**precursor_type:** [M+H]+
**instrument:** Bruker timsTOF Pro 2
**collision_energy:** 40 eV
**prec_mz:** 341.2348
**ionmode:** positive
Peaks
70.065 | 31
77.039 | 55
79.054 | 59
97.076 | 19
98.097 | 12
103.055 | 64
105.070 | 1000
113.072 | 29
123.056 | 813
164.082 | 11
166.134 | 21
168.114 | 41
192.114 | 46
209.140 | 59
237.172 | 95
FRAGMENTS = 237.172 C12H21N4O+; 209.140 C10H17N4O+; 192.114 C10H14N3O+; 123.056 C6H7N2O+; 105.070 C8H9+; 103.055 C8H7+; 79.054 C6H7+; 77.039 C6H5+
DIAGNOSTIC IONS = 77.039 = phenyl; 70.065 = pyrrolinium (proline/pyrrolidine immonium)
FORMULA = C20H28N4O
RDBE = 9
SMILES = CCN(C(=O)c1cc(C)nn1C)C1CCN(C(C)c2ccccc2)C1
